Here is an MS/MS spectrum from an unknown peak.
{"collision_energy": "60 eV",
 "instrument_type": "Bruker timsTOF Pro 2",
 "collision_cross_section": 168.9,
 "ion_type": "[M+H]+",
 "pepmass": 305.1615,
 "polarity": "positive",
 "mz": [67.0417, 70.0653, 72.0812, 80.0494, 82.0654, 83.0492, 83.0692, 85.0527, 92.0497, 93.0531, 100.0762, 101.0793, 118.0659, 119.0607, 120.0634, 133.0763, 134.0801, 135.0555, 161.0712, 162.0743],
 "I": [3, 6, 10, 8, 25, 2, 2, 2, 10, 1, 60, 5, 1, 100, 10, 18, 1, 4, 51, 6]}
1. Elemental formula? C15H20N4O3
2. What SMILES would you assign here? CC1OCCNC1C(=O)NCCn1c(=O)[nH]c2ccccc21
